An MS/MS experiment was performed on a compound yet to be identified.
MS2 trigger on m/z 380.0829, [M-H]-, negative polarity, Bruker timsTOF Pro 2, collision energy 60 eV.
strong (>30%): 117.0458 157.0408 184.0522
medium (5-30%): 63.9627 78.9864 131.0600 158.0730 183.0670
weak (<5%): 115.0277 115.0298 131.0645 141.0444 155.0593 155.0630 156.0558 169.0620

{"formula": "C18H15N5O3S", "smiles": "c1n[nH]cc1-c1cccc(NC(=O)c2nc(S(C)(=O)=O)n3ccccc23)c1"}
